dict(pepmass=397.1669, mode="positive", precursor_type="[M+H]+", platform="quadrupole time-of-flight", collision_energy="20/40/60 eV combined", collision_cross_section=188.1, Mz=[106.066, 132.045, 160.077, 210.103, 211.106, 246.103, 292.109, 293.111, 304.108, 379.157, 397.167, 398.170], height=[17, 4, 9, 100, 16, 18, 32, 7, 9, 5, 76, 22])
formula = C24H20N4O2
smiles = O=C(Nc1ccccc1-c1nc2ccccc2[nH]1)C1CC(=O)N(c2ccccc2)C1
